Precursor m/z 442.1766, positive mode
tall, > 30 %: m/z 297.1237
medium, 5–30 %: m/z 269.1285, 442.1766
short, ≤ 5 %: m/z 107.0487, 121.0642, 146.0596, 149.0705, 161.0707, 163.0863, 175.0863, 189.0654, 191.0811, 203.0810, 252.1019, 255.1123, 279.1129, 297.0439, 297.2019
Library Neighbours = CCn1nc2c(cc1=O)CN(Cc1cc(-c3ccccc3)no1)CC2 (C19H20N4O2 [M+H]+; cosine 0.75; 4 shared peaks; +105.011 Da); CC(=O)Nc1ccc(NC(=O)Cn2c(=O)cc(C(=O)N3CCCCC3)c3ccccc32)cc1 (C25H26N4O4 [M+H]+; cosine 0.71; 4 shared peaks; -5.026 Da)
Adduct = [M+H]+
Formula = C26H23N3O4
Precursor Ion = C26H24N3O4+
Fragments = 297.1237 C17H17N2O3+, 269.1285 C16H17N2O2+
Smiles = O(C)c1ccc(C=NNC(=O)COc2ccccc2)cc1COc1cccc2cccnc12
Instrument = Orbitrap ID-X
Collision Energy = NCE 20%
